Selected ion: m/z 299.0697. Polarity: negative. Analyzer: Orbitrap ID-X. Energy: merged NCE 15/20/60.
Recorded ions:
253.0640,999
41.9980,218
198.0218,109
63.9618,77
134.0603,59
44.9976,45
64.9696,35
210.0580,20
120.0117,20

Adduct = [M+HCOO]-
Formula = C11H14N2O3S
Smiles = Cc1ccc(S(=O)(=O)NC2CC2)cc1C(N)=O
